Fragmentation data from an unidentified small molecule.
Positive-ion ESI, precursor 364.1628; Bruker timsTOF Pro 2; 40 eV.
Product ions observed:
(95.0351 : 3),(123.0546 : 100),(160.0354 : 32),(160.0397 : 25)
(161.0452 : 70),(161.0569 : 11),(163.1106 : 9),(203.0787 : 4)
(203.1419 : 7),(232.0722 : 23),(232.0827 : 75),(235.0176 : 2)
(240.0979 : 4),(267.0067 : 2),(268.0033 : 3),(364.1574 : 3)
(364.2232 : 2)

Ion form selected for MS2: [M+Na]+
Formula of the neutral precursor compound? C19H23N3O3
Tentative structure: CC1Cc2ccccc2N1Cc1occc1C(=O)NCC(=O)N(C)C
